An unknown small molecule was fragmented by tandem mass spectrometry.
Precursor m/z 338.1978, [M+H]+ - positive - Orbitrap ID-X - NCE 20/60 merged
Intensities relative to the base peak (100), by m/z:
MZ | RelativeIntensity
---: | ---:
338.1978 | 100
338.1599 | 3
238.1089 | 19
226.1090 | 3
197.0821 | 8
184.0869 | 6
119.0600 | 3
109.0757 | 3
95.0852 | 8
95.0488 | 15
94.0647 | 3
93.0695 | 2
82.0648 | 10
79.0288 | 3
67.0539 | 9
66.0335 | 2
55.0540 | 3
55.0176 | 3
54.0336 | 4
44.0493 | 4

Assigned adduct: [M+H]+. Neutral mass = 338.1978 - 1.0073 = 337.1905 Da.
Formula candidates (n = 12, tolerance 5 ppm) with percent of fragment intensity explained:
C19H23N5O +0.8 ppm, 100%
C16H24FN5O2 -2.6 ppm, 87%
C11H27N7O3S +2.7 ppm, 82%
C17H28N3O2P -4.1 ppm, 66%
C18H28ClN3O -4.6 ppm, 66%
The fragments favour C19H23N5O (+0.8 ppm; RDBE 11).
Main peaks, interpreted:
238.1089 C13H12N5+, loss of C6H12O
197.0821 C11H9N4+, loss of C8H15NO
95.0852 C7H11+, loss of C12H13N5O
95.0488 C6H7O+, loss of C13H17N5
82.0648 C5H8N+, loss of C14H16N4O
67.0539 C5H7+, loss of C14H17N5O
54.0336 C3H4N+, loss of C16H20N4O
44.0493 C2H6N+, loss of C17H18N4O
Fragment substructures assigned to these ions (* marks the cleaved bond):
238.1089 *CN(C)c1ccc2nnc(-c3ccccc3)n2n1
197.0821 *c1ccc2nnc(-c3ccccc3)n2n1
95.0852 *CC1CCCCC1*
These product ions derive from CN(CC1CCCCC1O)c1ccc2nnc(-c3ccccc3)n2n1, molecular formula C19H23N5O.
